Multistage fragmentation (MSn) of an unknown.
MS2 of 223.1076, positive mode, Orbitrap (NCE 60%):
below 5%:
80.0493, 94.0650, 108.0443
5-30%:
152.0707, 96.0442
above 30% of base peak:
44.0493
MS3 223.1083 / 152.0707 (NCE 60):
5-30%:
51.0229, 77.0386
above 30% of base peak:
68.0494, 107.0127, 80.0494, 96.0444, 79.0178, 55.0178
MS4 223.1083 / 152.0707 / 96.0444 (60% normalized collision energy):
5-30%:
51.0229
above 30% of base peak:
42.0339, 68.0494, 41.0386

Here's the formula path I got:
C11H15N2O3+, minus C3H5NO gives C8H10NO2+, minus C3H4O gives C5H6NO+
1. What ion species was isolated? [M+H]+
2. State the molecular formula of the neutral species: C11H14N2O3
3. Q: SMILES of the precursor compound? CNCC(=O)Nc1ccc2c(c1)OCCO2
4. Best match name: N-(2,3-dihydro-1,4-benzodioxin-6-yl)-2-(methylamino)acetamide
